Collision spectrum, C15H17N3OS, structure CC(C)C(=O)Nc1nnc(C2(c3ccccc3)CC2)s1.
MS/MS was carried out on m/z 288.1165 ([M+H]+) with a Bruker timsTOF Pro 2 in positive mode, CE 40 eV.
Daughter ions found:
|| m/z || rel_int ||
|| 218.0753 || 93 ||
|| 189.0364 || 100 ||
|| 176.0535 || 22 ||
|| 149.0426 || 11 ||
|| 148.0226 || 14 ||
|| 147.0234 || 13 ||
|| 143.0736 || 38 ||
|| 142.0658 || 12 ||
|| 130.0663 || 15 ||
|| 117.0705 || 40 ||
|| 115.0546 || 17 ||
|| 75.0013 || 11 ||
CCS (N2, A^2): 168.2
